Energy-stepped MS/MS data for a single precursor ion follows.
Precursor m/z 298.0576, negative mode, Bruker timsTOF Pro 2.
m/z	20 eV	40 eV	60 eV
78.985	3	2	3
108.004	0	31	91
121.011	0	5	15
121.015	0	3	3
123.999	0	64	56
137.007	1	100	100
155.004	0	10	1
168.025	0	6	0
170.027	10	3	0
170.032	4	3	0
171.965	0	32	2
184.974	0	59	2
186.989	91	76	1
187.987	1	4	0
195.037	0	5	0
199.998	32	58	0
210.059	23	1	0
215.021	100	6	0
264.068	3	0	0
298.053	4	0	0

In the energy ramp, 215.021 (C9H11O2S2-) starts as the base peak and 137.007 (C7H5OS-) ends as it.
ADDUCT: [M-H]-
FRAGMENTS: 215.021 C9H11O2S2-, 199.998 C8H8O2S2-, 186.989 C7H7O2S2-, 184.974 C7H5O2S2-, 171.965 C6H4O2S2-, 137.007 C7H5OS-, 123.999 C6H4OS-, 108.004 C6H4S-
FORMULA: C13H17NO3S2
SMILES: C=CCNC(=O)C(C)Sc1ccc(S(C)(=O)=O)cc1
